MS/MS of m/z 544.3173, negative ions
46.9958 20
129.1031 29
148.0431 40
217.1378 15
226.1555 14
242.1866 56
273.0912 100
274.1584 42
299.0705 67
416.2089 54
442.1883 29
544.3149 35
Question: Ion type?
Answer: [M-H]-
Question: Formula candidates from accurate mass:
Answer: C25H47N5O6S (-0.2 ppm), C25H50ClF2N3O3S (+3.0 ppm), C29H47N5OS2 (+4.4 ppm); 84 CHNOPSFCl formulas within 5 ppm
Question: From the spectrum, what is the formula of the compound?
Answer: C25H47N5O6S
Question: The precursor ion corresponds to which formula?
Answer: C25H46N5O6S-
Question: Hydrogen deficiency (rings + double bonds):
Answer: 5
Question: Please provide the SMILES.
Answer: CCC(C)C(N)C(=O)NC(C(=O)NCC(=O)NC(CC(C)C)C(=O)NC(CCSC)C(=O)O)C(C)CC
Question: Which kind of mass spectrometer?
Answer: Orbitrap ID-X
Question: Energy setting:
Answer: merged NCE 20/45/60
